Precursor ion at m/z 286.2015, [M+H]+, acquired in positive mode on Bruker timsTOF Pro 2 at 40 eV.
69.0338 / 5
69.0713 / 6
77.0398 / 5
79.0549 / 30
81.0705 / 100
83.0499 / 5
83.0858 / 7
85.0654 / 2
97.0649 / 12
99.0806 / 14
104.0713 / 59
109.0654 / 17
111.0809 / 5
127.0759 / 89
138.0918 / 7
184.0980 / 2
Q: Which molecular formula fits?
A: C15H27NO4
Q: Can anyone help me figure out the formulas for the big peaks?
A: 127.0759 C7H11O2+, 109.0654 C7H9O+, 104.0713 C4H10NO2+, 81.0705 C6H9+, 79.0549 C6H7+
Q: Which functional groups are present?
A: ester; amide
Q: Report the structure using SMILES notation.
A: CCOC(=O)CN(C(=O)C1CCOC(C)C1)C(C)(C)C
